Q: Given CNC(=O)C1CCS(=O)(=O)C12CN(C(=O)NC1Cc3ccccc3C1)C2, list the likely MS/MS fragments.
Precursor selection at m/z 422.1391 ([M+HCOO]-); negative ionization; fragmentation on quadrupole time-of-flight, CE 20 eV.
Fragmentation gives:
217.065[999] <C8H13N2O3S->
376.134[396] <C18H22N3O4S->
422.140[32]
243.046[31]
